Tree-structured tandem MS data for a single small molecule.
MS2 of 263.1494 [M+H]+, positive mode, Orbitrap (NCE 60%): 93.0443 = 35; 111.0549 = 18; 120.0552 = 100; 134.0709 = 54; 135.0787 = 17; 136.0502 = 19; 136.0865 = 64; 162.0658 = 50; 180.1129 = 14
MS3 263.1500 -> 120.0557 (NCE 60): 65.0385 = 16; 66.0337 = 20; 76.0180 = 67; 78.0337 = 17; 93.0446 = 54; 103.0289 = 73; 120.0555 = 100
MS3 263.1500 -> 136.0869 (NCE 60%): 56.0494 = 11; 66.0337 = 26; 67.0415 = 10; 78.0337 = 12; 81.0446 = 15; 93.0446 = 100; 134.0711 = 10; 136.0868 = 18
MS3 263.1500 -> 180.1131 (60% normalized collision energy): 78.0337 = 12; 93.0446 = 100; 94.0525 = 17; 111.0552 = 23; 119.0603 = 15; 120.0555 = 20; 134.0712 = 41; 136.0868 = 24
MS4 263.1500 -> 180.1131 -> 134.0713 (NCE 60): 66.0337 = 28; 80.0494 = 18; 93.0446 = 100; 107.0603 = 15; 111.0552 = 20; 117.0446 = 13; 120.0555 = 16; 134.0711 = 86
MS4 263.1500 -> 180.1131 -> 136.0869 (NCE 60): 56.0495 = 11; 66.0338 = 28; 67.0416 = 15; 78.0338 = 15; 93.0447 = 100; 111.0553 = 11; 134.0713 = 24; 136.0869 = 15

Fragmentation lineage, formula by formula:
C13H19N4O2+ -(C7H13NO2)-> C6H6N3+
C13H19N4O2+ -(C6H9NO2)-> C7H10N3+
C13H19N4O2+ -(C4H5NO)-> C9H14N3O+ -(C2H6O)-> C7H8N3+
C13H19N4O2+ -(C4H5NO)-> C9H14N3O+ -(C2H4O)-> C7H10N3+
So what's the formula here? C13H18N4O2
Structure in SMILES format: O=C(Nc1cccnc1N1CCOCC1)NC1CC1
Identified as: 3-cyclopropyl-1-[2-(morpholin-4-yl)pyridin-3-yl]urea
